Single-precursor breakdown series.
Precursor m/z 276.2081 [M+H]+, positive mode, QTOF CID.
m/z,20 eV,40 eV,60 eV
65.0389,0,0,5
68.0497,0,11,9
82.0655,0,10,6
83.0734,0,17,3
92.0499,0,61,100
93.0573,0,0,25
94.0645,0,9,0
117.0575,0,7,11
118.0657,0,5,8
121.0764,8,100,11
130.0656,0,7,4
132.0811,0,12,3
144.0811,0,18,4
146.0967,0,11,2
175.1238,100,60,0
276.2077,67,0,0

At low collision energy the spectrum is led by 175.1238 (C11H15N2+); at high energy, 92.0499 (C6H6N+) takes over.
Major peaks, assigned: 175.1238 C11H15N2+, 146.0967 C10H12N+, 144.0811 C10H10N+, 132.0811 C9H10N+, 121.0764 C7H9N2+, 117.0575 C8H7N+, 93.0573 C6H7N+, 92.0499 C6H6N+
What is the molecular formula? C16H25N3O
2D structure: c1ccc(CN2CCC(NCC3CCCO3)CC2)nc1
